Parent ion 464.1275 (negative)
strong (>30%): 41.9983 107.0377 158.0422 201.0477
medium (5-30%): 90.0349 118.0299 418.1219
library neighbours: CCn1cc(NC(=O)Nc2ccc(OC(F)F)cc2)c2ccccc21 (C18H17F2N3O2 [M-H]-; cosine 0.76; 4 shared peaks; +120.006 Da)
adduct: [M+HCOO]-
formula: C20H19F2N3O5
fragments: 158.0422 C7H6F2NO-; 107.0377 C6H5NO-; 41.9983 CNO-
rdbe: 12
smiles: O=C(Nc1ccc(OC(F)F)cc1)NC1CC(=O)N(c2ccc3c(c2)OCCO3)C1
instrument: Orbitrap ID-X, MSn scans merged into one pseudo-MS2
collision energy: NCE 15/20/40/60 merged
